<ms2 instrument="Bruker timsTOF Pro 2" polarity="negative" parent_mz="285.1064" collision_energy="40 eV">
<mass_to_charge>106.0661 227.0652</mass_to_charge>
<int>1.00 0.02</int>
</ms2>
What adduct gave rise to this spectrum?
[M-H]-
What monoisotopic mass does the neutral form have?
286.1140
Possible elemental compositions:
C16H18N2OS (-1.1 ppm), C11H21F2O4P (-3.1 ppm), C16H15FN2O2 (+6.7 ppm), C13H16F6 (-6.8 ppm), C11H16ClFN6 (+9.7 ppm); 32 CHNOPSFCl formulas within 10 ppm
Top-ranked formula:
C16H18N2OS
From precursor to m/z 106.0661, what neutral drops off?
C9H9NOS
Output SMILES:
S(C)c1ccc(CNC(=O)Cc2ccncc2C)cc1
Title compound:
2-(3-methylpyridin-4-yl)-N-{[4-(methylsulfanyl)phenyl]methyl}acetamide
